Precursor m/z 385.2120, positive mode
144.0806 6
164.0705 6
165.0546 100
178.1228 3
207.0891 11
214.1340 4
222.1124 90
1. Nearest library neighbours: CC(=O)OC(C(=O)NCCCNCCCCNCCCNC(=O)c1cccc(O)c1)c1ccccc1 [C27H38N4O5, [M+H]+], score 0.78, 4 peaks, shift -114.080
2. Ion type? [M+H]+
3. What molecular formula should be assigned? C22H28N2O4
4. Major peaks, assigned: 222.1124 C12H16NO3+, 207.0891 C11H13NO3+, 165.0546 C9H9O3+, 164.0705 C9H10NO2+, 144.0806 C10H10N+
5. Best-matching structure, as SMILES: O=C(NCCCN1CCOC(c2ccccc2)C1)c1cccc(OC)c1OC
6. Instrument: Orbitrap ID-X
7. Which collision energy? NCE 45
